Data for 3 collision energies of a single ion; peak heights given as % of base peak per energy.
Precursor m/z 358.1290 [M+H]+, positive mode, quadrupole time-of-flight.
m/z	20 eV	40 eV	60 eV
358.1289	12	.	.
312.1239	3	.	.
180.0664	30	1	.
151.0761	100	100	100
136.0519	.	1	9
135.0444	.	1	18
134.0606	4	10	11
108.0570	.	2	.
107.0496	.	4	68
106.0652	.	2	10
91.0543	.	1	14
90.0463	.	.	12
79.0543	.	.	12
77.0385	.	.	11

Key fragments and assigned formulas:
180.0664 C9H10NO3+, 151.0761 C9H11O2+, 135.0444 C8H7O2+, 134.0606 C8H8NO+, 107.0496 C7H7O+, 106.0652 C7H8N+, 91.0543 C7H7+, 90.0463 C7H6+
What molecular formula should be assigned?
C19H19NO6
Report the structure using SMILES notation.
COc1ccc(CC(=O)N2CC(C(=O)O)Oc3ccccc32)cc1OC
Name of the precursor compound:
4-[2-(3,4-dimethoxyphenyl)acetyl]-3,4-dihydro-2H-1,4-benzoxazine-2-carboxylic acid
